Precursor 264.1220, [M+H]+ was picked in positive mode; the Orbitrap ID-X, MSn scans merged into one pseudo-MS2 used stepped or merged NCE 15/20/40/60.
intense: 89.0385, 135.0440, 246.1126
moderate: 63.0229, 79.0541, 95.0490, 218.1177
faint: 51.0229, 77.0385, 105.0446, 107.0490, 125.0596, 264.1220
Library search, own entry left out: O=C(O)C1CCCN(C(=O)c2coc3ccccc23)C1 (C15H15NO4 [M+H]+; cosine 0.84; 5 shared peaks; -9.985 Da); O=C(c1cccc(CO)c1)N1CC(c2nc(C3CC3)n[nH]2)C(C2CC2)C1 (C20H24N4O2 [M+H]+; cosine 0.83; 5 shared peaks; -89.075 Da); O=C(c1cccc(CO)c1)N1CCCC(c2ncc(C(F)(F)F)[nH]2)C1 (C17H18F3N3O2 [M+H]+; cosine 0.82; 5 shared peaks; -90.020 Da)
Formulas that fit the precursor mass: C9H18ClN5O2 (-0.7 ppm), C15H18FNS (+1.2 ppm), C12H19F2NOS (-3.1 ppm), C14H17NO4 (-3.9 ppm); 8 CHNOPSFCl formulas within 5 ppm
Which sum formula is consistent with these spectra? C14H17NO4
Output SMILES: O=C(NCC1(C(=O)O)CCC1)c1ccc(CO)cc1
